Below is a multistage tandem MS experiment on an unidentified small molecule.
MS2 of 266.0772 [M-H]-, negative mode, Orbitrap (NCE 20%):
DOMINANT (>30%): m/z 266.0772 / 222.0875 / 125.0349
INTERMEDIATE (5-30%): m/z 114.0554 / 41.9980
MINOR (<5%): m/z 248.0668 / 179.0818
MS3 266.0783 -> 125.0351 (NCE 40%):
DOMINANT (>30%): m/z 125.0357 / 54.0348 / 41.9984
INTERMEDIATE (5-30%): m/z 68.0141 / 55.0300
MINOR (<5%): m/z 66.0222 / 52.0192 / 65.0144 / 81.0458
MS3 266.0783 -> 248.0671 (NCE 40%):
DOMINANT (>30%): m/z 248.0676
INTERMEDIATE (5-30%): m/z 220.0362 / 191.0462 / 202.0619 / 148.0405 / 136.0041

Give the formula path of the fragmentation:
C11H12N3O5- -(C6H7NO3)-> C5H5N2O2-
C11H12N3O5- -(H2O)-> C11H10N3O4-
{"formula": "C11H13N3O5", "smiles": "Cn1c(=O)[nH]cc(C(=O)N2CCCC2C(=O)O)c1=O"}
